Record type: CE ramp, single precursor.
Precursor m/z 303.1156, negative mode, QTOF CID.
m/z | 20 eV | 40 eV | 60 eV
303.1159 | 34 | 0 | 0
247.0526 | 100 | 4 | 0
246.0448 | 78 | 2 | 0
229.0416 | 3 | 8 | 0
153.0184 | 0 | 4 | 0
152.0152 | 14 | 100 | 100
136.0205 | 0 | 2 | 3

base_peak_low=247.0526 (C12H8FN2O3-); base_peak_high=152.0152 (C7H3FNO2-)
adduct: [M-H]-
formula: C16H17FN2O3
smiles: CC(C)(C)Oc1cc(F)ccc1NC(=O)c1cc[nH]c(=O)c1
name: N-[2-(tert-butoxy)-4-fluorophenyl]-2-oxo-1,2-dihydropyridine-4-carboxamide
